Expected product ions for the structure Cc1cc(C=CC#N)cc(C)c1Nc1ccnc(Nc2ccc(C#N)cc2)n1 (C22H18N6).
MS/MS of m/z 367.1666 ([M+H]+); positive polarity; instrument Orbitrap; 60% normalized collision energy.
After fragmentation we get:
mz_values: [128.062, 129.070, 144.055, 153.070, 154.065, 156.081, 168.081, 180.081, 181.076, 182.084, 183.092, 192.068, 195.092, 196.099, 197.107, 205.076, 206.084, 207.092, 209.095, 224.118]
intensity_values: [0.29, 0.46, 0.25, 0.11, 0.23, 0.43, 0.22, 0.42, 0.19, 0.77, 0.12, 0.72, 1.00, 0.16, 0.35, 0.09, 0.22, 0.54, 0.15, 0.25]
ion: ["C10H8+", "C10H9+", null, null, "C11H8N+", "C11H10N+", null, null, "C12H9N2+", "C12H10N2+", "C12H11N2+", null, null, null, null, "C14H9N2+", "C14H10N2+", "C14H11N2+", null, "C14H14N3+"]
